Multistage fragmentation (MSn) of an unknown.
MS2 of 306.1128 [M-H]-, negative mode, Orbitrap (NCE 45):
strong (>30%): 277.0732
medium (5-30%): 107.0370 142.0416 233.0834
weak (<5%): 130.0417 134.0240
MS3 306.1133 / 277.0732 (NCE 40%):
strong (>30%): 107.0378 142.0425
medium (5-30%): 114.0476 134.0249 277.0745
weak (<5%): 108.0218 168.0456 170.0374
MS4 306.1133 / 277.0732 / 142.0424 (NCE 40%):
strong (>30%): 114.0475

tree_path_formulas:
C19H16NO3-, minus C2H5 gives C17H11NO3-, minus C7H5NO2 gives C10H6O-
1. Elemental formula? C19H17NO3
2. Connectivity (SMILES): CCOc1ccc(NC(=O)c2cc3ccccc3cc2O)cc1
